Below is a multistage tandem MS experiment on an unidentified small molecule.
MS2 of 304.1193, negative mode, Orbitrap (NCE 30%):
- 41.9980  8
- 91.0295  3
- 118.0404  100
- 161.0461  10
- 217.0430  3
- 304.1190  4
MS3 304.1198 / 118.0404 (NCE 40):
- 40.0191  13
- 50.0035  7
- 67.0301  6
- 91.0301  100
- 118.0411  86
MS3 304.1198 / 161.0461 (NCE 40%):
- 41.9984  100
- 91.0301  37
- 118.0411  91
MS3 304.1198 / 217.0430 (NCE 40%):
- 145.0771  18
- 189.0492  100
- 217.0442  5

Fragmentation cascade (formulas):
C17H14N5O-, minus C11H10N2O gives C6H4N3-
C17H14N5O-, minus C10H9N gives C7H5N4O-
{"adduct": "[M-H]-", "formula": "C17H15N5O", "name": "N-[2-(1H-indol-3-yl)ethyl]imidazo[1,2-b]pyridazine-6-carboxamide", "smiles": "O=C(NCCc1c[nH]c2ccccc12)c1ccc2nccn2n1"}
